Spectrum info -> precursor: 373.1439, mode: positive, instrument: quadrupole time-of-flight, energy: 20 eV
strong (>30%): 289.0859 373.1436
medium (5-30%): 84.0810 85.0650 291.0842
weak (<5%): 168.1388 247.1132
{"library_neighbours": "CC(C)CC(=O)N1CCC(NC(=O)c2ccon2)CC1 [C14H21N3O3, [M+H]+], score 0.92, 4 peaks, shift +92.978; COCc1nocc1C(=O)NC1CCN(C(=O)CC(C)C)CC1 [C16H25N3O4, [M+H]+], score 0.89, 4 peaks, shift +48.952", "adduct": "[M+H]+", "candidate_formulas": "C17H17F5N4 (-1.9 ppm), C16H24N2O6S (+3.0 ppm), C13H20N6O7 (-7.3 ppm), C17H25O7P (+7.6 ppm), C14H30ClN2O3PS (-10.0 ppm); 106 CHNOPSFCl formulas within 10 ppm", "formula": "C16H24N2O6S", "precursor_ion": "C16H25N2O6S+", "fragments": "289.0859 C11H17N2O5S+; 85.0650 C5H9O+; 84.0810 C5H10N+", "smiles": "COC(=O)c1coc(S(=O)(=O)NC2CCN(C(=O)CC(C)C)CC2)c1"}
